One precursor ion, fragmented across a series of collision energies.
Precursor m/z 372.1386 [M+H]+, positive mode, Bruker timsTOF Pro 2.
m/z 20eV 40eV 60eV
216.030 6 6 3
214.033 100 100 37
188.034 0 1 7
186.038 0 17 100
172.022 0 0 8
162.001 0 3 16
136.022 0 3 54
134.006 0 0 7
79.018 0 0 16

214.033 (C12H8NOS+) dominates at low energy and 186.038 (C11H8NS+) at high energy.
Fragments: 214.033 C12H8NOS+, 186.038 C11H8NS+, 136.022 C7H6NS+, 79.018 C5H3O+
Formula: C19H21N3O3S
Smiles: O=C(CCNCc1ccc(-c2nc3ccccc3s2)o1)N1CCOCC1
